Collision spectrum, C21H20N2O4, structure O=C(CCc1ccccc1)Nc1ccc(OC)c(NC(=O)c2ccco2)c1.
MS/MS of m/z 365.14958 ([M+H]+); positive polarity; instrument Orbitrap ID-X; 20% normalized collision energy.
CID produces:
strong (>30%): 165.06590 233.09213
medium (5-30%): 95.01273 297.12354 365.14896
